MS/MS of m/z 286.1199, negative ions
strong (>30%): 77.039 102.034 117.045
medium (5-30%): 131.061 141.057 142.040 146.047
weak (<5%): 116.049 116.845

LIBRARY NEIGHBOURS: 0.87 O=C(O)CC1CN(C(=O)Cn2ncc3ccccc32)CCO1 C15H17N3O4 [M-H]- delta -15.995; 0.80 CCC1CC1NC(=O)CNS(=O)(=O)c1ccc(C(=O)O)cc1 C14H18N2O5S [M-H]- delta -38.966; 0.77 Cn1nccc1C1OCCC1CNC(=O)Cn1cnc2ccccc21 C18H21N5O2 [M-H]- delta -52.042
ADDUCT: [M-H]-
FORMULA: C15H17N3O3
PRECURSOR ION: C15H16N3O3-
SMILES: Cn1nc(C(=O)NC(CC2CC2)C(=O)O)c2ccccc21
NAME: 3-cyclopropyl-2-[(1-methyl-1H-indazol-3-yl)formamido]propanoic acid
INSTRUMENT: Bruker timsTOF Pro 2
COLLISION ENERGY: 60 eV
CCS: 260.2
